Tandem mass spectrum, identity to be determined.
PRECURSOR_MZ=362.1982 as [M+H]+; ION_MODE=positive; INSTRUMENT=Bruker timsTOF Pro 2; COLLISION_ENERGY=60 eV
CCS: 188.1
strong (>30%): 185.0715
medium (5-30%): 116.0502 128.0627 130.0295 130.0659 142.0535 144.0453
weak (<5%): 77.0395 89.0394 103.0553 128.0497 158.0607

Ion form [M+H]+; neutral M computed as 362.1982 - 1.0073 = 361.1909.
42 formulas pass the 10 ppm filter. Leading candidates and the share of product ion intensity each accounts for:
C18H24FN5O2 -1.3 ppm, 100%
C21H23N5O +1.8 ppm, 100%
C19H28N3O2P -2.7 ppm, 100%
C20H28ClN3O -3.2 ppm, 100%
C18H27N5OS -7.5 ppm, 100%
Fragment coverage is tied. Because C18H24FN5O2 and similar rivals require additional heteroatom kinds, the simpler C21H23N5O is chosen (+1.8 ppm; RDBE 13).
Fragment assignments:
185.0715 C11H9N2O+, loss of C10H15N3
142.0535 C9H6N2+, loss of C12H18N3O
130.0659 C9H8N+, loss of C12H16N4O
128.0497 C9H6N+, loss of C12H18N4O
116.0502 C8H6N+, loss of C13H18N4O
77.0395 C6H5+, loss of C15H19N5O; phenyl
Which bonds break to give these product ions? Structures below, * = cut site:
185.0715 *C(=O)c1cn(C)nc1-c1ccccc1
142.0535 *c1cn(*)nc1-c1ccccc1
77.0395 *c1ccccc1
It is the C21H23N5O compound drawn as Cn1cc(C(=O)N2CCN(Cc3ccccn3)CC2)c(-c2ccccc2)n1.
